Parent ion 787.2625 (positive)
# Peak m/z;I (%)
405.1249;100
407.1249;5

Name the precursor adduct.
[2M+Na]+
Anyone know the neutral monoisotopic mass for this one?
382.1351
Deduce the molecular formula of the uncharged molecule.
C21H22N2O3S
Ion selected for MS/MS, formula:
C42H44N4NaO6S2+
Which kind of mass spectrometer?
Bruker timsTOF Pro 2
Energy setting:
40 eV
Collision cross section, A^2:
266.4
